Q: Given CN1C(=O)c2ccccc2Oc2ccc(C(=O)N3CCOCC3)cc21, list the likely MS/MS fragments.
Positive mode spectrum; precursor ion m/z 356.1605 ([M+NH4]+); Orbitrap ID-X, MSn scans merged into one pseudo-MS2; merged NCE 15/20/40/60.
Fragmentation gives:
strong (>30%): 95.013 243.076 311.103
medium (5-30%): 46.065 147.055 175.050 200.071 293.092
